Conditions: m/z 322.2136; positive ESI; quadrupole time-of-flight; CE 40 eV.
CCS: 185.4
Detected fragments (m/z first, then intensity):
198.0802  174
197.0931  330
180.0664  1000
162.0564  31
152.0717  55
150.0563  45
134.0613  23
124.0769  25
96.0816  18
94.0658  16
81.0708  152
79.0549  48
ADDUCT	[M+H]+
NEUTRAL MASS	321.2052
PRECURSOR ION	C17H28N3O3+
FRAGMENTS	198.0802 C12H10N2O+; 197.0931 C9H13N2O3+; 180.0664 C9H10NO3+
FORMULA	C17H27N3O3
RDBE	6
GROUPS	amide, tertiary amine
SMILES	CN(C)C1(CNC(=O)c2coc(C3CCOCC3)n2)CCCC1
